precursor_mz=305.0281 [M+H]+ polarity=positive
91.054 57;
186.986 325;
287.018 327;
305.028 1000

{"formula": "C14H13BrN2O", "neutral_losses": "H2O (water) to 287.018", "groups": "amide, benzene ring, pyridine, aryl bromide", "smiles": "Cc1nc(NC(=O)Cc2ccccc2)ccc1Br", "instrument": "Orbitrap ID-X", "collision_energy": "20% (normalized)"}
